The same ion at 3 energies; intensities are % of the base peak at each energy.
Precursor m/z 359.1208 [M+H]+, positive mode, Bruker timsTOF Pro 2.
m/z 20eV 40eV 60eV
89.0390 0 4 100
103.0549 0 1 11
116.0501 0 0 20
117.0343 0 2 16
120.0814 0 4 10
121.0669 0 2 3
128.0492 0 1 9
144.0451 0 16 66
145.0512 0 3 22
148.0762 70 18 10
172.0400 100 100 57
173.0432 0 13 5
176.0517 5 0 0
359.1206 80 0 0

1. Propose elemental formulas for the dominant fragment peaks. 148.0762 C9H10NO+, 89.0390 C7H5+
2. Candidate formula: C19H16F2N2O3
3. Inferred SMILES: O=C(NCCc1ccccc1OC(F)F)c1c[nH]c(=O)c2ccccc12
